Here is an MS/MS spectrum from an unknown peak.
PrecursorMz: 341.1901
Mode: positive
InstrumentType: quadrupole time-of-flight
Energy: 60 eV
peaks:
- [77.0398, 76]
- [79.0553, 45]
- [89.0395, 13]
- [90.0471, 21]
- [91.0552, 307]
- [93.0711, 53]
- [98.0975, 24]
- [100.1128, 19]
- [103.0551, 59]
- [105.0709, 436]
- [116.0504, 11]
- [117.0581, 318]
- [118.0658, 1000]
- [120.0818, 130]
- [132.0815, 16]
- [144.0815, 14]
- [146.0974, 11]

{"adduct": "[M+H]+", "precursor_ion": "C17H29N2O3S+", "diagnostic_ions": "91.0552 = benzyl/tropylium, 77.0398 = phenyl", "formula": "C17H28N2O3S", "rdbe": "5", "groups": "methoxy, tertiary amine, sulfonamide, benzene ring", "smiles": "C(COC)S(=O)(=O)NCc1ccccc1CN1CCCCCC1"}
